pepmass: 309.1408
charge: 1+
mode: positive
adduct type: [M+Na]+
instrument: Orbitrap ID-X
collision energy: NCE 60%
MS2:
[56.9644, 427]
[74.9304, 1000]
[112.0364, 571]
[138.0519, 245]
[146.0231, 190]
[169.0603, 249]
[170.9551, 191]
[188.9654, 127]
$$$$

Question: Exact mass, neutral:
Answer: 286.1529
Question: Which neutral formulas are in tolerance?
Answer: C13H25ClF2O2 (+1.6 ppm), C13H22N2O5 (-4.5 ppm), C9H18F4N6 (-4.6 ppm); 11 CHNOPSFCl formulas within 5 ppm
Question: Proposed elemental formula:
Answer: C13H22N2O5
Question: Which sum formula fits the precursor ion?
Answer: C13H22N2NaO5+
Question: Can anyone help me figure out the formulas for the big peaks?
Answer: 169.0603 C7H9N2O3+; 138.0519 C5H9NNaO2+; 112.0364 C3H7NNaO2+
Question: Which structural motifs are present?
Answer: carboxylic acid, amide, carbamate, pyrrolidine
Question: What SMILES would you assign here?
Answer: CC(NC(=O)OC(C)(C)C)C(=O)N1CCCC1C(=O)O
Question: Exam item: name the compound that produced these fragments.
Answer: Boc-ala-pro-oh
